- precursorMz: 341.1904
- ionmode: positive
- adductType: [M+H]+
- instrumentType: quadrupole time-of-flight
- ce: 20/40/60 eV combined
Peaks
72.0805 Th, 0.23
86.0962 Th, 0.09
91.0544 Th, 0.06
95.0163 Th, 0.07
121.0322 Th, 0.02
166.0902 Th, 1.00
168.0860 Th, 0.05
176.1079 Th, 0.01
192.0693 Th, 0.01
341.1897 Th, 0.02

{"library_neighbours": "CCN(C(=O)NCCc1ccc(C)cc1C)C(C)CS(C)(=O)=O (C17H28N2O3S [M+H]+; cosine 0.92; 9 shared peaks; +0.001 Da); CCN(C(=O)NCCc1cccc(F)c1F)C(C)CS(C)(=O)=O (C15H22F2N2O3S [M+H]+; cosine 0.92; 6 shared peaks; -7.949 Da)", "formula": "C17H28N2O3S", "fragments": "166.0902 C6H16NO2S+; 95.0163 C2H7O2S+; 86.0962 C5H12N+; 72.0805 C4H10N+", "groups": "sulfone; urea; benzene ring", "name": "3-ethyl-3-(1-methanesulfonylpropan-2-yl)-1-(2-methyl-2-phenylpropyl)urea", "smiles": "CCN(C(=O)NCC(C)(C)c1ccccc1)C(C)CS(C)(=O)=O"}
